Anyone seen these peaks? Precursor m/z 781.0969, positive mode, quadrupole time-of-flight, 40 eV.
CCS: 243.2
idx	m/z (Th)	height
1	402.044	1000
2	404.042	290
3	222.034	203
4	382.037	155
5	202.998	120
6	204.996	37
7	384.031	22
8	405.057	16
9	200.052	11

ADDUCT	[2M+Na]+
FORMULA	C17H12ClF2N3O3
PRECURSOR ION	C34H24Cl2F4N6NaO6+
FRAGMENTS	202.998 C8H5ClN2NaO+
SMILES	COC(=O)c1cc(NCc2noc(-c3cccc(Cl)c3)n2)c(F)cc1F
